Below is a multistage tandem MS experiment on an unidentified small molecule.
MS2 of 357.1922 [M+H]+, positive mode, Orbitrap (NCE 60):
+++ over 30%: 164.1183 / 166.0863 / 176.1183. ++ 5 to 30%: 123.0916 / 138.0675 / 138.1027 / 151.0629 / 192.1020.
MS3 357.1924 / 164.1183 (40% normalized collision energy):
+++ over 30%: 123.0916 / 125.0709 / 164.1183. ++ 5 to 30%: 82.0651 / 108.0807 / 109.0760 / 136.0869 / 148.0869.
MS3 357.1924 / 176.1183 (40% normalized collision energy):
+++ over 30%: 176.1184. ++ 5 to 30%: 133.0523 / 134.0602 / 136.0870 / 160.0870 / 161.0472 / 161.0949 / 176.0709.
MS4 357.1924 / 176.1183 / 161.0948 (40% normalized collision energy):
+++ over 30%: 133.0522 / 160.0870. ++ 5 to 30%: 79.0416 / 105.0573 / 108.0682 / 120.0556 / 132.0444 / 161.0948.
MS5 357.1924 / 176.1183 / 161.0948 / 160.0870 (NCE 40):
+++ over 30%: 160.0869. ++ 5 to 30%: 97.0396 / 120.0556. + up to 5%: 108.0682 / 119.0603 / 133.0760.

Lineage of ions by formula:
C19H25N4O3+, minus C10H11NO3 gives C9H14N3+
C19H25N4O3+, minus C9H11NO3 gives C10H14N3+, minus CH3 gives C9H11N3+, minus H gives C9H10N3+
Formula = C19H24N4O3
Smiles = COc1cc(OC)cc(N2CCC(N(C)c3nc(C)cc(C)n3)C2=O)c1
